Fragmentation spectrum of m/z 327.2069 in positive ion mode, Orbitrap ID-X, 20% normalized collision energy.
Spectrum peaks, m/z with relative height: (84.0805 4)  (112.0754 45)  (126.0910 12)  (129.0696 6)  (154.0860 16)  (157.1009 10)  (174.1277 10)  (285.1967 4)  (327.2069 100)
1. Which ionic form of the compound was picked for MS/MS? [M+H]+
2. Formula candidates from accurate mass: C20H26N2O2 (+0.6 ppm), C10H24F2N8O2 (+1.8 ppm), C15H29F3N2S (-2.2 ppm), C18H31O3P (-4.5 ppm); 13 CHNOPSFCl formulas within 5 ppm
3. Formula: C20H26N2O2
4. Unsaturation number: 9
5. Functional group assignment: amide, benzene ring, piperidine
6. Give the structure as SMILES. CC(=O)N1CCC(C(=O)N2CC3(CC(c4ccccc4)C3)C2)CC1
7. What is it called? 1-(4-{6-phenyl-2-azaspiro[3.3]heptane-2-carbonyl}piperidin-1-yl)ethan-1-one
